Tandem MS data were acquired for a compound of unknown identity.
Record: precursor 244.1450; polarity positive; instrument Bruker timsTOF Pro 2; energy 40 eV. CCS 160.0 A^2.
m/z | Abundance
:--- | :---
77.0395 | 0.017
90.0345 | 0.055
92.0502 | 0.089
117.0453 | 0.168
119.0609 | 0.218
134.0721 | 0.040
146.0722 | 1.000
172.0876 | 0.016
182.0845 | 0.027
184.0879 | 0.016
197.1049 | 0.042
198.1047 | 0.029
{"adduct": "[M+H]+", "precursor_ion": "C14H18N3O+", "fragments": "146.0722 C8H8N3+; 134.0721 C7H8N3+; 119.0609 C7H7N2+; 117.0453 C7H5N2+; 92.0502 C6H6N+; 90.0345 C6H4N+", "formula": "C14H17N3O", "rdbe": "8", "name": "6-methyl-2-{2-oxa-7-azaspiro[4.4]nonan-7-yl}pyridine-3-carbonitrile", "smiles": "Cc1ccc(C#N)c(N2CCC3(CCOC3)C2)n1"}
